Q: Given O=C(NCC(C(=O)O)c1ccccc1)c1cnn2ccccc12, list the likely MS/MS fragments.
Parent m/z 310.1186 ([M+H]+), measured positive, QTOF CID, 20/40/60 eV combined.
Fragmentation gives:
90.035:8 117.045:9[C7H5N2+] 145.040:100[C8H5N2O+] 163.051:3
